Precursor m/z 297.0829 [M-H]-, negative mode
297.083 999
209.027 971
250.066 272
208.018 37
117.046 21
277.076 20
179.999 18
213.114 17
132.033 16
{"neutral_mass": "298.0900", "formula": "C12H15FN4O2S", "fragments": "250.066 C11H12N3O2S-", "groups": "sulfonamide; benzene ring; aryl fluoride", "smiles": "c1ccc(F)c(S(=O)(=O)Nc2nc(C(C)C)nn2C)c1", "instrument": "Bruker timsTOF Pro 2", "collision_energy": "20 eV", "ccs": "165.2"}
